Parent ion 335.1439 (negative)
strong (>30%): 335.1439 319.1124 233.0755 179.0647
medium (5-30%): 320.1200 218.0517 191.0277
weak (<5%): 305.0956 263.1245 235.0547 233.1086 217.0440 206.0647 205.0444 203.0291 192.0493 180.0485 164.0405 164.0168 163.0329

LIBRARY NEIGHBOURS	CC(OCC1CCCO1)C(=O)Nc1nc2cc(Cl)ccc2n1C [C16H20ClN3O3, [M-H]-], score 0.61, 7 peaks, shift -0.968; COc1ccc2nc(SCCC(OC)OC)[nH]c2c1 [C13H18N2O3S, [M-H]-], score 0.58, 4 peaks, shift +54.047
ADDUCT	[M-H]-
FORMULA	C17H24N2O3S
FRAGMENTS	320.1200 C16H20N2O3S-; 319.1124 C16H19N2O3S-; 233.0755 C12H13N2OS-; 218.0517 C11H10N2OS-; 179.0647 C9H11N2S-
RDBE	7
SMILES	C(=O)(Nc1cc(C(C)(C)C)sc1C#N)C(C)OCC1CCCO1
INSTRUMENT	Bruker timsTOF Pro 2
COLLISION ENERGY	40 eV
CCS	188.6
